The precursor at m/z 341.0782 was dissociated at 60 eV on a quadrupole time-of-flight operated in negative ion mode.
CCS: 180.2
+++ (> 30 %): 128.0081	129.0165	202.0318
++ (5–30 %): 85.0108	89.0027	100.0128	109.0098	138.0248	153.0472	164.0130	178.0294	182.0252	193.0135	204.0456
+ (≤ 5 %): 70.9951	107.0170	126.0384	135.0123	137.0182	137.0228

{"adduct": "[M-H]-", "formula": "C15H16F2N2O3S", "groups": "amide; phenol; methoxy; benzene ring; thiazole; aryl fluoride", "smiles": "COC(C)c1nc(CN(C)C(=O)c2c(O)cc(F)cc2F)cs1"}
